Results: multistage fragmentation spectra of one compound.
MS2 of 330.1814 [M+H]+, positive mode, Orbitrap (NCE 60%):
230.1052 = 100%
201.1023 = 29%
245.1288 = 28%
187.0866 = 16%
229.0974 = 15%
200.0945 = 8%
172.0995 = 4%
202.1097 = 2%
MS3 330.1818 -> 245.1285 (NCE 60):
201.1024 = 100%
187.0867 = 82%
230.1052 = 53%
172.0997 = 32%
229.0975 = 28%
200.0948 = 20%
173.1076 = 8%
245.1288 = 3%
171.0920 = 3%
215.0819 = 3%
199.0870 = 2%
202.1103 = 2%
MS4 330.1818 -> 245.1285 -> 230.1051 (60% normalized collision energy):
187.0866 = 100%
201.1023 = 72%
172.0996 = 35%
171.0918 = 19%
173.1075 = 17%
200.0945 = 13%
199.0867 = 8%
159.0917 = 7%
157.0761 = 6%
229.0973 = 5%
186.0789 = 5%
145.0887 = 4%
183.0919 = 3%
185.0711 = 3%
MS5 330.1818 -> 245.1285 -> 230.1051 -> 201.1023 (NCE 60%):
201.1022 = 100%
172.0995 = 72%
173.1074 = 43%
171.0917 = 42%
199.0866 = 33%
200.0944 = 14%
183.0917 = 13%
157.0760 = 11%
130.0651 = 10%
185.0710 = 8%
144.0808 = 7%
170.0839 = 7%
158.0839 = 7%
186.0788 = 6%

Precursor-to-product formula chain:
C18H24N3O3+ -(C4H7NO)-> C14H17N2O2+ -(CH3)-> C13H14N2O2+ -(CHO)-> C12H13N2O+
formula: C18H23N3O3
smiles: COc1cc(OC)c2nc(C)c3c(c2c1)CN(C(=O)NC(C)C)C3
name: N-isopropyl-6,8-dimethoxy-4-methyl-1,3-dihydro-2H-pyrrolo[3,4-c]quinoline-2-carboxamide
